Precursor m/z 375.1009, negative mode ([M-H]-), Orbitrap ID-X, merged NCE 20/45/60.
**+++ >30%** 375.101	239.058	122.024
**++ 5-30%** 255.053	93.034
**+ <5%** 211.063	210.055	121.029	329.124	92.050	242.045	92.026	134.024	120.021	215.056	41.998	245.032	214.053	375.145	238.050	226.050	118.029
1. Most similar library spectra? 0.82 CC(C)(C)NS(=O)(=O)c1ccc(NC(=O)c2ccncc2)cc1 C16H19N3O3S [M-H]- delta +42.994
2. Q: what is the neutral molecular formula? C18H20N2O5S
3. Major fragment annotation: 239.058 C14H9NO3-; 122.024 C6H4NO2-; 93.034 C6H5O-
4. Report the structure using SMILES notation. CCN(CC)S(=O)(=O)c1ccc(NC(=O)c2ccc3c(c2)OCO3)cc1
